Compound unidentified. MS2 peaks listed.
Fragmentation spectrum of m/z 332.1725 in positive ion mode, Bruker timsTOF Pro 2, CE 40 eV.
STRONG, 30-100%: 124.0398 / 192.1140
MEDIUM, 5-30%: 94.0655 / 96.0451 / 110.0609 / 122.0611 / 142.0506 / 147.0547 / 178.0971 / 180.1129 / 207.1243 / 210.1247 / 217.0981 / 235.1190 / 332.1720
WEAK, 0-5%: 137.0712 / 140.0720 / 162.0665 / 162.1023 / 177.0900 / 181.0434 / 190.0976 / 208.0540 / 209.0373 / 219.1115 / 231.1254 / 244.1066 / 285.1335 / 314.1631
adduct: [M+H]+
formula: C16H21N5O3
smiles: CCc1nc(C(=O)N2CCC(c3cc(O)nc(N(C)C)n3)C2)co1
